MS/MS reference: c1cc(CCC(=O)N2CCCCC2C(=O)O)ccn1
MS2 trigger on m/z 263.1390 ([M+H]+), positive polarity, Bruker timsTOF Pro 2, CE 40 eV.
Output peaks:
77.038 2
84.081 17
93.058 15
106.066 100
126.091 3
130.087 3
134.060 6
152.071 73
CCS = 161.0
